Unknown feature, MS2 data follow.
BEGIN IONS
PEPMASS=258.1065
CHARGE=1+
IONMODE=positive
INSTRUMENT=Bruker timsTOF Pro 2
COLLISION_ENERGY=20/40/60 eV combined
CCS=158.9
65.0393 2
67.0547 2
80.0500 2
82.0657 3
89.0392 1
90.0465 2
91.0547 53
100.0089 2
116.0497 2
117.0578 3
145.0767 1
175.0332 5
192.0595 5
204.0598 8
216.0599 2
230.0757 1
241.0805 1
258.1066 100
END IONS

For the [M+H-H2O]+ case the neutral comes to 258.1065 + 17.0033 = 275.1098 Da.
Elemental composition C14H17N3OS (+2.0 ppm, RDBE 8), picked from 25 formulas within 10 ppm.
With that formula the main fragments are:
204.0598 C10H10N3S+, loss of C4H6
192.0595 C9H10N3S+, loss of C5H6
175.0332 C9H7N2S+, loss of C5H9N
91.0547 C7H7+, loss of C7H9N3S; benzyl/tropylium
Fragment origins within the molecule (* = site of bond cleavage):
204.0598 *CNc1nnc(Cc2ccccc2)s1
192.0595 *Nc1nnc(Cc2ccccc2)s1
175.0332 *c1nnc(Cc2ccccc2)s1
91.0547 *Cc1ccccc1
The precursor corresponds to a C14H17N3OS species with structure OC(CNc1nnc(Cc2ccccc2)s1)C1CC1.
